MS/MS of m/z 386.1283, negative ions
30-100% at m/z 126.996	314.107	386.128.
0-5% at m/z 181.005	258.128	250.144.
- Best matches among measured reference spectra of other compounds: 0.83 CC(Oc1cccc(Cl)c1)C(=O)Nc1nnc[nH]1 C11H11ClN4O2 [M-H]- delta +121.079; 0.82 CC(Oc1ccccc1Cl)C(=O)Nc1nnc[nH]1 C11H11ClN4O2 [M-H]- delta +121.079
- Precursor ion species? [M-H]-
- Neutral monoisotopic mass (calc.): 387.1350
- Which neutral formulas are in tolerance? C20H22ClN3O3 (+1.6 ppm), C10H20ClF2N9O3 (+2.6 ppm), C11H27ClN7O2PS (-4.5 ppm), C16H26N3O4PS (-6.7 ppm); 110 CHNOPSFCl formulas within 10 ppm
- what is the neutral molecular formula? C20H22ClN3O3
- Main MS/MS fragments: 314.107 C17H17ClN3O-, 126.996 C6H4ClO-
- Please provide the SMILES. CC(Oc1ccccc1Cl)C(=O)NC1CCN(C(=O)c2ccncc2)CC1
- What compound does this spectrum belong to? 2-(2-chlorophenoxy)-N-[1-(pyridine-4-carbonyl)piperidin-4-yl]propanamide
- Instrument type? Bruker timsTOF Pro 2
- Collision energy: 20 eV
- Collision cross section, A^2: 205.5
